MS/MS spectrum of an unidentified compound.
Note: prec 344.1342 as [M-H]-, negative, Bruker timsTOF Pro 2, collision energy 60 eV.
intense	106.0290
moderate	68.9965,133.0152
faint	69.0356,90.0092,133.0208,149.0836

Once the [M-H]- adduct is accounted for, M = 344.1342 + 1.0073 = 345.1415 Da.
Mass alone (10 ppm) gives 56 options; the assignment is C14H18F3N5O2, error +0.6 ppm, RDBE 7.
Peak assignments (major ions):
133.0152 C5HN4O-, loss of C9H16F3NO
106.0290 C6H4NO-, loss of C8H13F3N4O
90.0092 C4N3-, loss of C10H17F3N2O2
69.0356 C4H5O-, loss of C10H12F3N5O
68.9965 CF3-, loss of C13H17N5O2
Fragment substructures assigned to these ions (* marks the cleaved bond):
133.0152 *C(=O)Nc1nn(*)cc1C#N
90.0092 *c1nn(*)cc1C#N
68.9965 *C(F)(F)F
The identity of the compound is CC(C)n1cc(C#N)c(NC(=O)N2CCC(O)(C(F)(F)F)CC2)n1, formula C14H18F3N5O2.
